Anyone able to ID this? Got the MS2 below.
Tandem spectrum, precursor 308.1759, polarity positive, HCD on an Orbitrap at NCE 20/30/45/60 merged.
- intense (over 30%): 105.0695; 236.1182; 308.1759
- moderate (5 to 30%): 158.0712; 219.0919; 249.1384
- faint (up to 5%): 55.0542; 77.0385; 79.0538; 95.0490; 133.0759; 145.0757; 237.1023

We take [M+H]+, so the intact neutral weighs 308.1759 - 1.0073 = 307.1686 Da.
Entry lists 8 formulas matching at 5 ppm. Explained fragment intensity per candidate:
C19H21N3O +0.5 ppm, 100%
C11H22F5N3O +1.0 ppm, 68%
C9H19F2N9O +1.8 ppm, 92%
C11H25N5O3S +2.6 ppm, 73%
C14H21F4N3 +4.8 ppm, 69%
Formula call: C19H21N3O | +0.5 ppm | RDBE 11
Annotated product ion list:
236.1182 C15H14N3+, loss of C4H8O
219.0919 C15H11N2+, loss of C4H11NO
158.0712 C9H8N3+, loss of C10H14O
55.0542 C4H7+, loss of C15H15N3O
Compound: c1ccccc1-c1nc(NC(C)(C)CO)nc2ccc(C)cc12; Formula: C19H21N3O
